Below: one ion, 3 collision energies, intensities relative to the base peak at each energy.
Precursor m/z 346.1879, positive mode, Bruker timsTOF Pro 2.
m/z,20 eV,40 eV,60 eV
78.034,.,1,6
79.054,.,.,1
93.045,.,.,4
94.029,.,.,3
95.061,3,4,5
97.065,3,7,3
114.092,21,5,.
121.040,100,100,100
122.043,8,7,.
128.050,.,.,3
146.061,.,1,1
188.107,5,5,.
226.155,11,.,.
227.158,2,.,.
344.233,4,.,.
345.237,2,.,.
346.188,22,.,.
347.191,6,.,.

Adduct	[M+H]+
Fragments	226.155 C11H20N3O2+; 121.040 C6H5N2O+; 114.092 C6H12NO+
Formula	C17H23N5O3
Smiles	CC(C)c1noc(C(NC(=O)Nc2cccnc2)C2CCOCC2)n1
Name	1-[(oxan-4-yl)[3-(propan-2-yl)-1,2,4-oxadiazol-5-yl]methyl]-3-(pyridin-3-yl)urea
